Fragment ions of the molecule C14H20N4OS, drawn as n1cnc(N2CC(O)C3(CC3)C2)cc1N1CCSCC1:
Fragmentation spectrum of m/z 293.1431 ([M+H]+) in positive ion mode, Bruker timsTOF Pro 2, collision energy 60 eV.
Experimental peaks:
<ions>
<ion x="77.0392" rel="0.37" ion="C6H5+"/>
<ion x="123.0668" rel="0.41" ion="C5H7N4+"/>
<ion x="135.0668" rel="1.00" ion="C6H7N4+"/>
<ion x="149.0824" rel="0.64" ion="C7H9N4+"/>
<ion x="153.0236" rel="0.49"/>
<ion x="153.0484" rel="0.37"/>
<ion x="181.0549" rel="0.45" ion="C7H9N4S+"/>
<ion x="209.0862" rel="0.39" ion="C9H13N4S+"/>
</ions>
